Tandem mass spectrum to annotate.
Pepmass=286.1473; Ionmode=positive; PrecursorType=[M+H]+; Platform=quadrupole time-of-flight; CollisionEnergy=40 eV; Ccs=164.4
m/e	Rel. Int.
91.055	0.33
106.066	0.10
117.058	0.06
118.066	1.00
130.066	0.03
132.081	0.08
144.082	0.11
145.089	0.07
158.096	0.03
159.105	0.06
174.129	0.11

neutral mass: 285.1399
fragments: 174.129 C12H16N+, 118.066 C8H8N+, 91.055 C7H7+
formula: C14H23NO3S
rdbe: 4
smiles: CCC(C)(CNc1ccccc1CS(C)(=O)=O)OC
name: 2-(methanesulfonylmethyl)-N-(2-methoxy-2-methylbutyl)aniline
